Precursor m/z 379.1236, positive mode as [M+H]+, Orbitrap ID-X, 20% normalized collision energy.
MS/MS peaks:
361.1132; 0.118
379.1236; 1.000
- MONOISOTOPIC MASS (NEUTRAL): 378.1167
- Determine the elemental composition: C17H16F6N2O
- Loss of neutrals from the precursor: H2O (water) to 361.1132
- What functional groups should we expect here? alcohol; secondary amine; benzene ring; pyridine; piperidine; trifluoromethyl
- Give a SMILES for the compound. OC(c1cc(C(F)(F)F)nc2c(C(F)(F)F)cccc12)C1CCCCN1
- Which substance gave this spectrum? mefloquine
